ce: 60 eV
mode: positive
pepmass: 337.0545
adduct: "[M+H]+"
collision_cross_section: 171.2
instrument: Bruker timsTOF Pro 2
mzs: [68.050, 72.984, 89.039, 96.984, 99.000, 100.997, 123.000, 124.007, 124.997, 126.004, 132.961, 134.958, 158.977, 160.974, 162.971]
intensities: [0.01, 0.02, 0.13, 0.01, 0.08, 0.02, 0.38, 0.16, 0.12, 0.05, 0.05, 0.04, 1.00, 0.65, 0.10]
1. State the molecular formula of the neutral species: C13H18Cl2N2O2S
2. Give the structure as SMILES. CCNS(=O)(=O)C1CCN(Cc2cccc(Cl)c2Cl)C1
